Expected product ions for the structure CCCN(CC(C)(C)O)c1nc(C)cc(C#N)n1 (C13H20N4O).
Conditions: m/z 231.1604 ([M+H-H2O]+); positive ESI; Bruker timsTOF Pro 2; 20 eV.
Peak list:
[231.1616, 1000][C13H19N4+] [189.1143, 706][C10H13N4+] [175.0983, 106][C9H11N4+] [135.0690, 86][C6H7N4+] [147.0676, 54][C7H7N4+]
[188.1058, 42][C10H12N4+] [173.0822, 27][C9H9N4+] [162.1021, 25][C9H12N3+]
CCS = 161.0
